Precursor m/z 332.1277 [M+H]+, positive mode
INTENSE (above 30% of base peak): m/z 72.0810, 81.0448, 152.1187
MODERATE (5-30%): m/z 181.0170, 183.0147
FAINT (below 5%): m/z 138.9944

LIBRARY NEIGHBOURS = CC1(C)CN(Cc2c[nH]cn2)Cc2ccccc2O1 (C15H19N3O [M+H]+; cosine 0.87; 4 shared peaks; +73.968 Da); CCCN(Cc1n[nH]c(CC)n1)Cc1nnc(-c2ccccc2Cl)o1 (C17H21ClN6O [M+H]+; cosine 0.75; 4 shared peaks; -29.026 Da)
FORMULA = C16H18ClN5O
SMILES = CC(C)N(Cc1c[nH]cn1)Cc1nnc(-c2ccccc2Cl)o1
INSTRUMENT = Bruker timsTOF Pro 2
COLLISION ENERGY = 40 eV
CCS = 182.4
